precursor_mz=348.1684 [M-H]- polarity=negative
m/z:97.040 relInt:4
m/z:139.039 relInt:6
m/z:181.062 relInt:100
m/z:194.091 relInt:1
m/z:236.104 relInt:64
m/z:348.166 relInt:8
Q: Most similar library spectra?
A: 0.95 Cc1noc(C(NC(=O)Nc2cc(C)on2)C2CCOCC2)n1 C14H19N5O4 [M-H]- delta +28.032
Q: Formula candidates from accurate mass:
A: C16H23N5O4 (+1.9 ppm), C19H22F3N3 (-2.6 ppm), C21H23N3O2 (-9.6 ppm), C12H25FN7O2P (-9.9 ppm); 34 CHNOPSFCl formulas within 10 ppm
Q: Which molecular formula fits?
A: C16H23N5O4
Q: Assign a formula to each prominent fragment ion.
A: 236.104 C11H14N3O3-; 97.040 C4H5N2O-
Q: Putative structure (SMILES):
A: Cc1cc(NC(=O)NC(c2nc(C(C)C)no2)C2CCOCC2)no1
Q: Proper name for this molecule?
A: 3-(5-methyl-1,2-oxazol-3-yl)-1-[(oxan-4-yl)[3-(propan-2-yl)-1,2,4-oxadiazol-5-yl]methyl]urea
Q: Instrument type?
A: Bruker timsTOF Pro 2
Q: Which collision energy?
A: 20 eV
Q: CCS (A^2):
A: 192.4
